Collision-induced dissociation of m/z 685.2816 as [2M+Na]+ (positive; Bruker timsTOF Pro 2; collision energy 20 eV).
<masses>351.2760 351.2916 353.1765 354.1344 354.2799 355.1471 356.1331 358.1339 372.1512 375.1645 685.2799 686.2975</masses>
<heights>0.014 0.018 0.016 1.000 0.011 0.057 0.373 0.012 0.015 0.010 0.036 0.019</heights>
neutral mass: 331.1451
formula: C18H22ClN3O
precursor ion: C36H44Cl2N6NaO2+
